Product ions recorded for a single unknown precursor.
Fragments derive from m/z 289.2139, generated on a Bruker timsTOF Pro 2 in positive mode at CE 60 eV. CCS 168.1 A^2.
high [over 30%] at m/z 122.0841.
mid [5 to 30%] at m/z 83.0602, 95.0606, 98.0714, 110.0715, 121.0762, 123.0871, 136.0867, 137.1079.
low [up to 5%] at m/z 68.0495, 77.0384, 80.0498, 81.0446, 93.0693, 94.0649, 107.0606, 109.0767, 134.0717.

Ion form [M+H]+; neutral M computed as 289.2139 - 1.0073 = 288.2066.
Even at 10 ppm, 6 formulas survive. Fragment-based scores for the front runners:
C15H24N6 +1.3 ppm, 90%
C12H25FN6O -2.7 ppm, 82%
C14H29ClN4 -5.0 ppm, 5%
C14H28N2O4 +6.0 ppm, 3%
Scoring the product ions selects C15H24N6 (mass error +1.3 ppm, RDBE 7).
Fragments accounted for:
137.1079 C8H13N2+, loss of C7H12N4
136.0867 C7H10N3+, loss of C8H15N3
122.0841 C7H10N2+, loss of C8H15N4
121.0762 C7H9N2+, loss of C8H16N4
110.0715 C5H8N3+, loss of C10H17N3
107.0606 C6H7N2+, loss of C9H18N4
98.0714 C4H8N3+, loss of C11H17N3
95.0606 C5H7N2+, loss of C10H18N4
83.0602 C4H7N2+, loss of C11H18N4
The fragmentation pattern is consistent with Cc1nc2n(n1)CC(NCc1c[nH]nc1C(C)(C)C)CC2, formula C15H24N6.
This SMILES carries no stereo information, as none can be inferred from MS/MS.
